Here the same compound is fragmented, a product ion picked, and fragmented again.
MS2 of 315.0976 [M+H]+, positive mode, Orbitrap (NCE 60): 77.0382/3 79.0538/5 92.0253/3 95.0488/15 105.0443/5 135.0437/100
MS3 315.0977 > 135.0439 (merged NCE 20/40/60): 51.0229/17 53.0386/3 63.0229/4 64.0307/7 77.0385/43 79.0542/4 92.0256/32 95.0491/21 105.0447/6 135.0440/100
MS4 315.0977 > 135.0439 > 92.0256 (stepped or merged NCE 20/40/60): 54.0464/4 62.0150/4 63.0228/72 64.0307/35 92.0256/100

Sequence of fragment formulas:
C16H15N2O5+ -(C8H8N2O3)-> C8H7O2+ -(C2H3O)-> C6H4O+
Give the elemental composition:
C16H14N2O5
Annotation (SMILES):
C1=CC2OC1C1C(=O)N(NC(=O)c3ccccc3OC)C(=O)C21
